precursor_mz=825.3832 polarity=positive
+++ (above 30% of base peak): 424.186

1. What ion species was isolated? [2M+Na]+
2. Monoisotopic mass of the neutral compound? 401.1964
3. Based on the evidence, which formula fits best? C22H23N7O
4. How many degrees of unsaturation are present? 15
5. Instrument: Bruker timsTOF Pro 2
6. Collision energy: 40 eV
7. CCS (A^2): 285.4
